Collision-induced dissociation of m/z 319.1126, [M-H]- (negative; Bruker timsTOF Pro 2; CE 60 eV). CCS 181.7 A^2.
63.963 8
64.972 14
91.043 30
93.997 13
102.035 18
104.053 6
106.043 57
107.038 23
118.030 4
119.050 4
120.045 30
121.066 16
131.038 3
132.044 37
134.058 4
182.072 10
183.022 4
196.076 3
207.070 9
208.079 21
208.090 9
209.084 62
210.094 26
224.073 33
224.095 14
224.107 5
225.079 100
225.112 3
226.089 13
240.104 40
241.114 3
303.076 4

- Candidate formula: C16H20N2O3S
- Write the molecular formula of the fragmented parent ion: C16H19N2O3S-
- Major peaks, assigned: 209.084 C14H11NO-; 132.044 C8H6NO-; 106.043 C7H6O-; 102.035 C7H4N-; 91.043 C6H5N-
- What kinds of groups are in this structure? methoxy, aniline nitrogen, sulfonamide, benzene ring
- Candidate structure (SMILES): c1(C)ccc(CNc2ccc(S(=O)(=O)NC)cc2)cc1OC
